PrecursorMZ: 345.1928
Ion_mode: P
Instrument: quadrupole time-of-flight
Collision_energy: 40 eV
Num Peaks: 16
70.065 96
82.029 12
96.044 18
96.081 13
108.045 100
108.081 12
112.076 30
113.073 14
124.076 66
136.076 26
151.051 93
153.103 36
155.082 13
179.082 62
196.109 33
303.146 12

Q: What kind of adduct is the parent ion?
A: [M+H]+
Q: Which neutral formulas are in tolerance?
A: C18H24N4O3 (+2.0 ppm), C10H28N6O5S (+3.9 ppm), C12H25N8O2P (+5.0 ppm), C15H30F2O4S (+6.5 ppm), C18H27ClF2N2 (+7.1 ppm); 43 CHNOPSFCl formulas within 10 ppm
Q: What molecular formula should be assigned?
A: C18H24N4O3
Q: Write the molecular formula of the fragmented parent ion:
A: C18H25N4O3+
Q: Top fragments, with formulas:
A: 179.082 C9H11N2O2+; 151.051 C7H7N2O2+; 124.076 C7H10NO+; 108.045 C6H6NO+; 70.065 C4H8N+
Q: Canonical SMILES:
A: Cc1cc(C2CCCN2C(=O)NCc2ccc(OC(C)C)nc2)on1
